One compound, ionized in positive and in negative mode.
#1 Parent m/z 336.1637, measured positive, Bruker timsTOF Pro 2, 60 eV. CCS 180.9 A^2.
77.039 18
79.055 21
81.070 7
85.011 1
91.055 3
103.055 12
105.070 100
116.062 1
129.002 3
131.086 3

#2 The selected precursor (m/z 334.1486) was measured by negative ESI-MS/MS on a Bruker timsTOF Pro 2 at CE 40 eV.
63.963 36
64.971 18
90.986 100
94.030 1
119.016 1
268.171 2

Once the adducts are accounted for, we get 335.1564 from 336.1637 as [M+H]+, 335.1559 from 334.1486 as [M-H]-.
Formula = C18H25NO3S
Fragments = from the [M-H]- precursor, 90.986 C2H3O2S-; 64.971 HO2S-; 63.963 O2S-
Smiles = Cc1cccc(C2(CNC(=O)C3CCS(=O)(=O)C3)CCCC2)c1
